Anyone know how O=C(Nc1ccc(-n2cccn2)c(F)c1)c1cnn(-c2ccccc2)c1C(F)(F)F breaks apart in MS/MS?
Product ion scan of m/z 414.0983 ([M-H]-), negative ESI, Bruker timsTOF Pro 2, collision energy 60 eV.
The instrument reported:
Dominant (over 30%):
92.051 [C6H6N-] 141.046 [C9H5N2-]
Intermediate (5 to 30%):
68.995 [CF3-] 117.047 184.039 211.048 [C10H6F3N2-]
Minor (up to 5%):
64.006 65.014 [C3HN2-] 92.996
Collision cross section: 197.0
